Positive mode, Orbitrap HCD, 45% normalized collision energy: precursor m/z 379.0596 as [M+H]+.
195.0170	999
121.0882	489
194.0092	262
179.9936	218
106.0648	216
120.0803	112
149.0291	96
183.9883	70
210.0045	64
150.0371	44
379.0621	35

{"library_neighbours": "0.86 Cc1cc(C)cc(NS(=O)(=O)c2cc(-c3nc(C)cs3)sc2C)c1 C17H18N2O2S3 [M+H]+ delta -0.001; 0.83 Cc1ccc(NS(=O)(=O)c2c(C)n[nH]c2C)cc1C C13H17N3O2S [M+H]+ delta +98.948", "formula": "C17H18N2O2S3", "groups": "aniline nitrogen, sulfonamide, benzene ring, thiophene, thiazole", "smiles": "CCc1ccccc1NS(=O)(=O)c1cc(-c2nc(C)cs2)sc1C", "name": "N-(2-ethylphenyl)-2-methyl-5-(4-methyl-1,3-thiazol-2-yl)thiophene-3-sulfonamide"}
